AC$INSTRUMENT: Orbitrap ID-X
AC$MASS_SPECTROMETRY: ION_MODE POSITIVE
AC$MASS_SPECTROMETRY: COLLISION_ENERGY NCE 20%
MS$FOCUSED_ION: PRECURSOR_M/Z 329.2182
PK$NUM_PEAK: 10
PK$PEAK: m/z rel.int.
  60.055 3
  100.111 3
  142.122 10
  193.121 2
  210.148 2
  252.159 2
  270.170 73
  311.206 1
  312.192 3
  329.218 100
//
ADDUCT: [M+H]+
FORMULA: C15H28N4O4
SMILES: CCC(CC)C(NC(C)=O)C1C(N=C(N)N)CC(C(=O)O)C1O
NAME: Peramivir
